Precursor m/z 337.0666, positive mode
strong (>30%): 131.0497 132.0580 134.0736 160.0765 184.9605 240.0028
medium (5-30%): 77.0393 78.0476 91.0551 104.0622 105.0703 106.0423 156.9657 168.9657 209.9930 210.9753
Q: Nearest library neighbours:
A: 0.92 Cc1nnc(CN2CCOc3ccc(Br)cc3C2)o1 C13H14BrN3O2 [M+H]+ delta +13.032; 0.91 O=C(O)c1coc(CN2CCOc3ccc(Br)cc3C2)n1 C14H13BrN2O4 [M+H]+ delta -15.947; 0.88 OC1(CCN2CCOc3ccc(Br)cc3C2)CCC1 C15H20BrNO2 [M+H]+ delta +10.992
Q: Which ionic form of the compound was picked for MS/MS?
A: [M+H]+
Q: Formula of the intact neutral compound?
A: C14H17BrN4O
Q: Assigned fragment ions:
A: 240.0028 C10H11BrNO+; 184.9605 C7H6BrO+; 160.0765 C10H10NO+; 134.0736 C7H8N3+; 132.0580 C7H6N3+
Q: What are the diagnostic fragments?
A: 91.0551 = benzyl/tropylium
Q: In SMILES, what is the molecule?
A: CCn1ncnc1CN1CCOc2ccc(Br)cc2C1
Q: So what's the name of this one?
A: 7-bromo-4-[(1-ethyl-1H-1,2,4-triazol-5-yl)methyl]-2,3,4,5-tetrahydro-1,4-benzoxazepine
Q: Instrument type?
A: Bruker timsTOF Pro 2
Q: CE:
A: 60 eV
Q: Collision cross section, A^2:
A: 168.2
